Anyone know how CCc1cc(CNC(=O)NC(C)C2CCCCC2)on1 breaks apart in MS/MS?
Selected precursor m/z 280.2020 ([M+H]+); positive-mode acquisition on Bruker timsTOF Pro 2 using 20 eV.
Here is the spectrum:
over 30%: 72.0449 [C3H6NO+],110.0610 [C6H8NO+],127.0875 [C6H11N2O+],280.2024 [C15H26N3O2+]
5 to 30%: 111.1177 [C8H15+],153.0666 [C7H9N2O2+],170.0934 [C7H12N3O2+]
up to 5%: 69.0704 [C5H9+]
CCS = 172.4
